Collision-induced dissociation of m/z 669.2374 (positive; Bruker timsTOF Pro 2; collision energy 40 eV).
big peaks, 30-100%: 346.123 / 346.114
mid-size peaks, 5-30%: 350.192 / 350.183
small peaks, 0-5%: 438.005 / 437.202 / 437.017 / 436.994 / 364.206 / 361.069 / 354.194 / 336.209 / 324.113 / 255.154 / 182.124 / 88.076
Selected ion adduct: [2M+Na]+
Elemental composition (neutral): C16H16F3N3O
Annotate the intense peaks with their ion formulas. 346.114 C16H16F3N3NaO+
Resolved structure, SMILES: O=C(Nc1cnn(CC(F)(F)F)c1)c1ccc(C2CCC2)cc1
